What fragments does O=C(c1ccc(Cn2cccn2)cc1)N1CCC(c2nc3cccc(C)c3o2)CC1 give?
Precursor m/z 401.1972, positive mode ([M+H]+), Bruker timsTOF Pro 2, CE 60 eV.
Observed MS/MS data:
**major** 77.039	79.029	82.065	91.055	105.034	130.065	134.061	157.077
Collision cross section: 204.2
